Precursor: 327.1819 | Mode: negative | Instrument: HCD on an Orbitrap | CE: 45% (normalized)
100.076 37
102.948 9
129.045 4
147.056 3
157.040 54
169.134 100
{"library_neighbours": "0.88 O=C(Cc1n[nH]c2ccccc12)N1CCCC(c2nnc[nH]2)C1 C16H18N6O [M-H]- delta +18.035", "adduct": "[M-H]-", "neutral_mass": "328.1899", "candidate_formulas": "C14H29FO7 (-1.7 ppm), C18H24N4O2 (-2.3 ppm), C11H29FN6S2 (+3.8 ppm); 16 CHNOPSFCl formulas within 5 ppm", "formula": "C18H24N4O2", "fragments": "169.134 C9H17N2O-, 157.040 C9H5N2O-, 100.076 C5H10NO-", "smiles": "c1(CC(=O)N2CCCC(C(=O)NCCC)C2)ccc2cn[nH]c2c1"}
